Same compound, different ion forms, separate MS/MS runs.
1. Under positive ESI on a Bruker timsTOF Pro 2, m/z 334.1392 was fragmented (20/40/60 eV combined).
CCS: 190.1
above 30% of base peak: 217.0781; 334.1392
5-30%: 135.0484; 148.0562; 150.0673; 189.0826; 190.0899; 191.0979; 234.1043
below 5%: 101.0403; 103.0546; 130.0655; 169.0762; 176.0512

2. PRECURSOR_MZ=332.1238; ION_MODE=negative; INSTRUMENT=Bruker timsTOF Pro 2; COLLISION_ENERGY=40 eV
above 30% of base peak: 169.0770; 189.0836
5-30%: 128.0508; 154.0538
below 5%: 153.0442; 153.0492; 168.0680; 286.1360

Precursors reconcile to 333.1319 from 334.1392 as [M+H]+; 333.1311 from 332.1238 as [M-H]-.
FORMULA	C17H20FN3OS
FRAGMENTS	from the [M-H]- precursor, 189.0836 C11H10FN2-; 169.0770 C11H9N2-; 154.0538 C10H6N2-; 153.0442 C10H5N2-
SMILES	Cc1cc(C)n(-c2ccc(C(=O)NC3CCSCC3)cc2F)n1
NAME	4-(3,5-dimethyl-1H-pyrazol-1-yl)-3-fluoro-N-(thian-4-yl)benzamide
